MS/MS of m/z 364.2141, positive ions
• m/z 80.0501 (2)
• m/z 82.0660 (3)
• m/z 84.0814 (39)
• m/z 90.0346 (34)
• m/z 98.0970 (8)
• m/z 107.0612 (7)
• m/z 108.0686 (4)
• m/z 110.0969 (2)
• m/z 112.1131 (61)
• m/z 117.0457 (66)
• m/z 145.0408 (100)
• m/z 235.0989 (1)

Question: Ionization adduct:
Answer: [M+H]+
Question: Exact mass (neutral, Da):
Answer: 363.2059
Question: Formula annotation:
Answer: C21H25N5O
Question: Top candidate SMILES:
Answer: CCN1CCCC1CN(Cc1ccncc1)C(=O)c1cccc2cn[nH]c12
Question: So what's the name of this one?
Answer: N-[(1-ethylpyrrolidin-2-yl)methyl]-N-[(pyridin-4-yl)methyl]-1H-indazole-7-carboxamide
Question: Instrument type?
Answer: Bruker timsTOF Pro 2
Question: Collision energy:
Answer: 60 eV
Question: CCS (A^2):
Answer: 187.8
